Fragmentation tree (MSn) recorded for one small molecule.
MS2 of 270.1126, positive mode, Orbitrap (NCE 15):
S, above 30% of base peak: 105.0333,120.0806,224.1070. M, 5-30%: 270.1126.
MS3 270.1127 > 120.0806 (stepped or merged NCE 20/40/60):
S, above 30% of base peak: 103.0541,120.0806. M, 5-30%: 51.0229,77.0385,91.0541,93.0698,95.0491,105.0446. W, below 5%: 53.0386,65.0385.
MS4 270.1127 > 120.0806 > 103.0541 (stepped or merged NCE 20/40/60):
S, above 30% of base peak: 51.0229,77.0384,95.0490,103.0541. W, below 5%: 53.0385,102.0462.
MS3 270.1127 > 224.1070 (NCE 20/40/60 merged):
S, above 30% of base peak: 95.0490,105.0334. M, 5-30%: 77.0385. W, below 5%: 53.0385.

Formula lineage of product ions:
C16H16NO3+ -(C8H6O3)-> C8H10N+ -(H3N)-> C8H7+
C16H16NO3+ -(CH2O2)-> C15H14NO+
What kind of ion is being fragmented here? [M+H]+. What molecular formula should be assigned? C16H15NO3. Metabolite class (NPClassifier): Amino acids and Peptides > Small peptides > Dipeptides. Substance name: N-Benzoyl-l-phenylalanine. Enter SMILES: O=C(NC(Cc1ccccc1)C(=O)O)c1ccccc1. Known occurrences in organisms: Penicillium brevicompactum.
